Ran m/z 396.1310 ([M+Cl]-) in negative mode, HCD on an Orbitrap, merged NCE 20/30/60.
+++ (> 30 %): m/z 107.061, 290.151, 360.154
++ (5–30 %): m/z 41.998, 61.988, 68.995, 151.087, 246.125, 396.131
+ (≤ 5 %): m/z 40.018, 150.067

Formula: C16H22F3N3O3
Smiles: C1CC(NC(=O)c2n[nH]c3c2CC(C)OC3C)CCC1(O)C(F)(F)F
